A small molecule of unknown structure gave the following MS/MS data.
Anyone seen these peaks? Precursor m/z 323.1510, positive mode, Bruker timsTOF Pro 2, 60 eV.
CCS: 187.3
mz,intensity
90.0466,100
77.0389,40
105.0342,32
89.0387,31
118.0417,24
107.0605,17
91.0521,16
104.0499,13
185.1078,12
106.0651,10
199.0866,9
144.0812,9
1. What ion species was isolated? [M+H]+
2. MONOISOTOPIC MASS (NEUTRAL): 322.1430
3. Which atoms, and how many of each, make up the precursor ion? C18H19N4O2+
4. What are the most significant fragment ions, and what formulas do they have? 105.0342 C7H5O+; 90.0466 C7H6+; 77.0389 C6H5+
5. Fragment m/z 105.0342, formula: C7H5O+
6. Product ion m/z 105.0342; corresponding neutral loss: C11H14N4O
7. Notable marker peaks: 105.0342 = benzoyl; 77.0389 = phenyl
8. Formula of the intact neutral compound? C18H18N4O2
9. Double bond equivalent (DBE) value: 12
10. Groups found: amide, phenol, benzene ring, pyridine, pyrazole
11. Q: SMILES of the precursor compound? c1cc(C(=O)Nc2ncccc2O)ccc1Cn1nc(C)cc1C
